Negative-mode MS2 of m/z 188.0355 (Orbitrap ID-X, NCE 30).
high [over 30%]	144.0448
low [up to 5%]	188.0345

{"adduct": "[M-H]-", "formula": "C10H7NO3", "fragments": "144.0448 C9H6NO-", "smiles": "O=C(O)c1ccc2cccnc2c1O"}
